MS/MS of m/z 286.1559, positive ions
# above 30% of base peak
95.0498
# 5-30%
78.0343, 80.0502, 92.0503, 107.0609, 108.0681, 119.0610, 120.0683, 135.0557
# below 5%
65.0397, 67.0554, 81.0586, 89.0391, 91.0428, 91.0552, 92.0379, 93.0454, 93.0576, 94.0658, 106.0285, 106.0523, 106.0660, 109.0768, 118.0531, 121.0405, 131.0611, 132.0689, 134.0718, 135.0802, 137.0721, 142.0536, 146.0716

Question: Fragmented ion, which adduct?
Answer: [M+H]+
Question: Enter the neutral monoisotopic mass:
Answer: 285.1477
Question: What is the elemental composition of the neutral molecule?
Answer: C16H19N3O2
Question: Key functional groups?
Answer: amide, pyridine, furan
Question: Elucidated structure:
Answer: Cc1occc1CN(C)c1ccc(C(=O)NC2CC2)cn1
Question: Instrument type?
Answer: Bruker timsTOF Pro 2
Question: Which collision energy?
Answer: 60 eV
Question: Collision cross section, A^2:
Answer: 172.6
